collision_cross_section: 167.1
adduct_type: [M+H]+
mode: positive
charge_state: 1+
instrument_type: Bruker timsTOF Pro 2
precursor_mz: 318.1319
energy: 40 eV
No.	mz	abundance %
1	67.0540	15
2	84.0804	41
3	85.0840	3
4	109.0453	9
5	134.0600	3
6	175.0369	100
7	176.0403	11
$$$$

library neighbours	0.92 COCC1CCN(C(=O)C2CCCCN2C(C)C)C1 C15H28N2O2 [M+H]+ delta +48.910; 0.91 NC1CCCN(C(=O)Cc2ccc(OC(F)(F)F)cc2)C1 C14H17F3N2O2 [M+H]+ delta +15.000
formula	C15H18F3NO3
fragments	175.0369 C8H6F3O+, 84.0804 C5H10N+, 67.0540 C5H7+
name	N-[(1R,2S)-2-(methoxymethyl)cyclobutyl]-2-[3-(trifluoromethoxy)phenyl]acetamide
smiles	COCC1CCC1NC(=O)Cc1cccc(OC(F)(F)F)c1
